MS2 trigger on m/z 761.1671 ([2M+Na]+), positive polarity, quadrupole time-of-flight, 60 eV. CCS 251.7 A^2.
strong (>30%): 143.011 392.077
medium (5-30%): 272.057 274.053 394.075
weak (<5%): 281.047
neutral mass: 369.0880
formula: C19H16ClN3O3
fragments: 392.077 C19H16ClN3NaO3+
groups: amide; phenol; benzene ring; pyrrolidine; aryl chloride
smiles: O=C(c1ccccc1O)N1CCCC1c1nc(-c2cccc(Cl)c2)no1
